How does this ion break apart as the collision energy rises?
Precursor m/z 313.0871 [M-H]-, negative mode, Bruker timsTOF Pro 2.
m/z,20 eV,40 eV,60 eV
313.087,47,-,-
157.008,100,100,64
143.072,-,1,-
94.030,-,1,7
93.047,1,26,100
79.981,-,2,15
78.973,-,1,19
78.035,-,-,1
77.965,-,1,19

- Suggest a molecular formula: C13H18N2O5S
- Any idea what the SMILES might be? O=C(O)C(CNS(=O)(=O)c1cccnc1)C1CCOCC1
- What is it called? 2-(oxan-4-yl)-3-(pyridine-3-sulfonamido)propanoic acid
